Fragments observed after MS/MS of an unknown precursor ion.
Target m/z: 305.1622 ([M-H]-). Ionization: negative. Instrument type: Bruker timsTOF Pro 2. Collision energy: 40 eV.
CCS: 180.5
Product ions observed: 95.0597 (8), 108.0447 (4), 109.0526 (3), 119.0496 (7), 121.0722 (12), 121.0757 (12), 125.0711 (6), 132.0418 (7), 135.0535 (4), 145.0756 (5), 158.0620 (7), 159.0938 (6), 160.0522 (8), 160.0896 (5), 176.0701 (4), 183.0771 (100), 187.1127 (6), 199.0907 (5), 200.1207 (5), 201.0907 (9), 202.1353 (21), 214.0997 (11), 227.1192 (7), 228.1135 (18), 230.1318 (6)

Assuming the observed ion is [M-H]-, M is 305.1622 + 1.0073 = 306.1695 Da.
The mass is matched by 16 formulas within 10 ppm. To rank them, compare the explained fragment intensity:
C15H22N4O3 +0.9 ppm, 95%
C9H23N8O2P +4.3 ppm, 83%
C13H27N2O4P -4.5 ppm, 83%
C12H23FN4O4 -2.8 ppm, 79%
With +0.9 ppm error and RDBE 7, C15H22N4O3 fits the fragments better than the alternatives.
Subformula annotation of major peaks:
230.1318 C13H16N3O-, loss of C2H5NO2
228.1135 C13H14N3O-, loss of C2H7NO2
214.0997 C12H12N3O-, loss of C3H9NO2
202.1353 C12H16N3-, loss of C3H5NO3
183.0771 C8H11N2O3-, loss of C7H10N2
160.0522 C8H6N3O-, loss of C7H15NO2
121.0757 C7H9N2-, loss of C8H12N2O3
Fragment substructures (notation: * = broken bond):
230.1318 *CC1(*)CCCN1C(=O)c1cc(C)nnc1CC
228.1135 *CC1(*)CCCN1C(=O)c1cc(C)nnc1CC
214.0997 *C1(*)CCCN1C(=O)c1cc(C)nnc1CC
183.0771 *C(=O)N1CCCC1(COC)C(N)=O
Spectrum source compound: CCc1nnc(C)cc1C(=O)N1CCCC1(COC)C(N)=O, C15H22N4O3.
